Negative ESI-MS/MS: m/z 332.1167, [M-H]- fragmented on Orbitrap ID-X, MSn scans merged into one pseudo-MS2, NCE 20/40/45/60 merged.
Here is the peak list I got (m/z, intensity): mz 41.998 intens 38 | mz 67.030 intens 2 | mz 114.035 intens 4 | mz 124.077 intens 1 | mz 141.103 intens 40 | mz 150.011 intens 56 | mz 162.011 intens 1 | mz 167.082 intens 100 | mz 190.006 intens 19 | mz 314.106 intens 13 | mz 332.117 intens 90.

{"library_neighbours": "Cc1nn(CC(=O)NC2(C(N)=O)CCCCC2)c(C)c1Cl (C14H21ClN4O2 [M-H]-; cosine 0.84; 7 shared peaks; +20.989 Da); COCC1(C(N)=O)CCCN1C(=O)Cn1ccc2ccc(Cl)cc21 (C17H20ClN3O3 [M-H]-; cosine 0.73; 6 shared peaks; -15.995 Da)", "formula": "C17H20ClN3O2", "diagnostic_ions": "41.998 = cyanate", "groups": "amide; benzene ring; indole; aryl chloride", "smiles": "NC(=O)C1(NC(=O)Cn2ccc3ccc(Cl)cc32)CCCCC1"}
